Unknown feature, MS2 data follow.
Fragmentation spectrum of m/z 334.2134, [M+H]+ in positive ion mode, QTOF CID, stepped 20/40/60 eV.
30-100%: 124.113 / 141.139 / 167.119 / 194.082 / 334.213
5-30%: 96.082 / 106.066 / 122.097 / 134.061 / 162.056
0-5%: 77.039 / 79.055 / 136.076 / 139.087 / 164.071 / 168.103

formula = C18H27N3O3
groups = ester; amide; methoxy; tertiary amine; piperidine; pyrrolidine
name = methyl 2-ethyl-4-methyl-5-[(octahydroindolizin-1-yl)carbamoyl]-1H-pyrrole-3-carboxylate
smiles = CCc1[nH]c(C(=O)NC2CCN3CCCCC23)c(C)c1C(=O)OC
